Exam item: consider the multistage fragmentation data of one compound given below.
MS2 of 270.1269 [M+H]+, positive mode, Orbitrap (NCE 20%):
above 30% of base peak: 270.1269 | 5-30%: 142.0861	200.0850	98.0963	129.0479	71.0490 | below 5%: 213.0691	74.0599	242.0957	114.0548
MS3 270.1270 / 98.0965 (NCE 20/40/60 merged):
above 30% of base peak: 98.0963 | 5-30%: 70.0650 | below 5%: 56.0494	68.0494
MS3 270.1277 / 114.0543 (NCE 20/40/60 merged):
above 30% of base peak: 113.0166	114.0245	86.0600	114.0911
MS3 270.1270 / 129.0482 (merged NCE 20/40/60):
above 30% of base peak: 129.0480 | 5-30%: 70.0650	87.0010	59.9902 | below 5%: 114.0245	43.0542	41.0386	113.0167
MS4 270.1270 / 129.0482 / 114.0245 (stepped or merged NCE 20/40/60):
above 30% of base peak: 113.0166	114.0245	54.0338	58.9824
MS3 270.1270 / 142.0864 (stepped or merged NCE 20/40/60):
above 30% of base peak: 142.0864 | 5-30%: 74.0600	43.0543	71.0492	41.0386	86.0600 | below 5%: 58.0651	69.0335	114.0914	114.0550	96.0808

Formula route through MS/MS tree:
C12H20N3O2S+, minus C6H8N2O2S gives C6H12N+
C12H20N3O2S+, minus C7H12N2S gives C5H8NO2+
C12H20N3O2S+, minus C7H11NO2 gives C5H9N2S+, minus CH3 gives C4H6N2S+
C12H20N3O2S+, minus C5H8N2S gives C7H12NO2+
Q: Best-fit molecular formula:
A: C12H19N3O2S
Q: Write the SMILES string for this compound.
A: CCN(C(=O)c1nnc(C(C)C)s1)C1CCOC1
